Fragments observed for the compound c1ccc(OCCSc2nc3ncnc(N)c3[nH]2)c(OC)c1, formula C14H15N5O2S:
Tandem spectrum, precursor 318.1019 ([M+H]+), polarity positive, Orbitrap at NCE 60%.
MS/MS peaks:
59.990 5
91.054 5 C7H7+
93.033 4 C6H5O+
95.049 13 C6H7O+
108.043 9
136.062 6 C5H6N5+
139.007 26
140.015 12
150.077 4
152.028 6
166.018 64 C5H4N5S+
167.026 100 C5H5N5S+
168.034 20 C5H6N5S+
177.023 19 C7H5N4S+
194.050 46 C7H8N5S+
195.034 5 C7H7N4OS+
